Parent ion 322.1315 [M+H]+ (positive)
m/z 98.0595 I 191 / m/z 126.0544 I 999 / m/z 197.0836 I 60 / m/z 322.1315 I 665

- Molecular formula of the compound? C16H20ClN3O2
- Tentative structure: O=C(CN1CCCC1=O)N1CCN(c2cccc(Cl)c2)CC1
- Instrument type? Orbitrap ID-X
- Collision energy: NCE 15
